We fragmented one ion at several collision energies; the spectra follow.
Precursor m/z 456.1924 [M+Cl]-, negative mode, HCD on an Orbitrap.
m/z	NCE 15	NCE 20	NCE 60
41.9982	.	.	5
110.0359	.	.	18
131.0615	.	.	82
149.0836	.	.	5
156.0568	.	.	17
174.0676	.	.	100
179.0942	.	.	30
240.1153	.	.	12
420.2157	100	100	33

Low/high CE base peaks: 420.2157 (C22H26N7O2-) / 174.0676 (C9H8N3O-).
What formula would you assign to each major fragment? 420.2157 C22H26N7O2-, 179.0942 C8H11N4O-, 174.0676 C9H8N3O-, 156.0568 C9H6N3-, 131.0615 C8H7N2-. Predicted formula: C22H27N7O2. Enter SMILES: Cc1nc2c(C(=O)NC3CCCN(c4cc(N5CCOCC5)ncn4)C3)cccc2[nH]1.
